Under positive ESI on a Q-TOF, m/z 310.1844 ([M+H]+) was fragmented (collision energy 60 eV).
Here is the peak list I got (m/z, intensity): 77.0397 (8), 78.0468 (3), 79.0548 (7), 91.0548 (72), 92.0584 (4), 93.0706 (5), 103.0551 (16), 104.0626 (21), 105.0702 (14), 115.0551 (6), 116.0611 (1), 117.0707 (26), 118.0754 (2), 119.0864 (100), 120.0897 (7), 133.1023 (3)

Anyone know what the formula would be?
C17H27NO2S
Propose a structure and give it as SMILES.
c1cc(C(C)(C)CNC2CCCS(=O)(=O)C2)ccc1CC
Name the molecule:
3-{[2-(4-ethylphenyl)-2-methylpropyl]amino}-1lambda6-thiane-1,1-dione
